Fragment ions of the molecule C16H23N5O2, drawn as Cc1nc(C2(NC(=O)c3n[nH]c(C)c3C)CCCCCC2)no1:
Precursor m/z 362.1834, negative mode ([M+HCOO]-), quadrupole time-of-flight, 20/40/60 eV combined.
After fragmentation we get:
strong (>30%): 83.024 [C3H3N2O-] 316.178 [C16H22N5O2-]
medium (5-30%): 176.119 [C10H14N3-]
CCS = 259.2
